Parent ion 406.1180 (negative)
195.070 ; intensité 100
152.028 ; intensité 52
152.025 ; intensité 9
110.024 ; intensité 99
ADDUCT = [M+HCOO]-
FORMULA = C18H20ClN3O3
SMILES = O=C(NCCC(=O)N1CCN(c2ccc(Cl)cc2)CC1)c1ccoc1
INSTRUMENT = Bruker timsTOF Pro 2
COLLISION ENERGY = 40 eV
CCS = 195.9
